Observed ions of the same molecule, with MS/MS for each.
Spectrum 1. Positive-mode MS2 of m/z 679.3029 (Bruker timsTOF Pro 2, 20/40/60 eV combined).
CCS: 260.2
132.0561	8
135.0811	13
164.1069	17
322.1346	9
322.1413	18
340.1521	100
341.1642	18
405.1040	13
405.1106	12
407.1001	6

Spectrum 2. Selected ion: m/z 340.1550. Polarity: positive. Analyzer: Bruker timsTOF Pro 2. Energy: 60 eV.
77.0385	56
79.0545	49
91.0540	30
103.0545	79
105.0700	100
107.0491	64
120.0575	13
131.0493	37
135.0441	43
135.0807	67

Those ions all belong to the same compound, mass 339.1478 from 679.3029 as [2M+H]+; 339.1477 from 340.1550 as [M+H]+.
{"formula": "C20H21NO4", "fragments": "from the [M+H]+ precursor, 135.0807 C9H11O+; 107.0491 C7H7O+; 105.0700 C8H9+; 103.0545 C8H7+; 77.0385 C6H5+", "smiles": "c1c(OC)ccc2c1CN(C(=O)CCc1ccc(C(=O)O)cc1)CC2"}
